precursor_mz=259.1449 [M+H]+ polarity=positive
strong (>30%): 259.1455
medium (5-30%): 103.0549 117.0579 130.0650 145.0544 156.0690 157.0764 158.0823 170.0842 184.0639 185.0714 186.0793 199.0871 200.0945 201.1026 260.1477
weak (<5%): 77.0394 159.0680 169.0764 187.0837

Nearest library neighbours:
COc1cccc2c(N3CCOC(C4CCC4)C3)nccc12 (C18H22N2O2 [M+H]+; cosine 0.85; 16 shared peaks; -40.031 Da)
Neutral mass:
258.1368
Chemical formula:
C15H18N2O2
What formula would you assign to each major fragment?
201.1026 C12H13N2O+; 199.0871 C12H11N2O+; 186.0793 C11H10N2O+; 185.0714 C11H9N2O+; 158.0823 C10H10N2+; 157.0764 C10H9N2+; 145.0544 C9H7NO+; 117.0579 C8H7N+
In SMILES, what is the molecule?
c12ccnc(N3CCOC(C)C3)c1cccc2OC
Which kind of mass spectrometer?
Bruker timsTOF Pro 2
Which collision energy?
20/40/60 eV combined
Collision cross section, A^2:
158.6
